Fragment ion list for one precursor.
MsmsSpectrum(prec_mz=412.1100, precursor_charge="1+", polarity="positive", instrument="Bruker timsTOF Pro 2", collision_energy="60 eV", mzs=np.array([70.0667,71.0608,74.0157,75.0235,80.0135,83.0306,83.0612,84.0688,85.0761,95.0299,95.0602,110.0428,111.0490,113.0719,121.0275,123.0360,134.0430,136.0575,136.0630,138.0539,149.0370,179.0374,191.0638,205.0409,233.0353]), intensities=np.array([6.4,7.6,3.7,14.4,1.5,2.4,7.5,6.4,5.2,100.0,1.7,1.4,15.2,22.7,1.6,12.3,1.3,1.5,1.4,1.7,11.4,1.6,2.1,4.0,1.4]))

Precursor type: [M+H]+. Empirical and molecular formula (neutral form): C16H18FN5O5S. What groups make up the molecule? amide, methoxy, sulfonamide, benzene ring, piperazine, aryl fluoride. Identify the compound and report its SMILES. c1(=O)cc(OC)n(-c2ccc(F)cc2)nc1C(=O)N1CCN(S(N)(=O)=O)CC1.
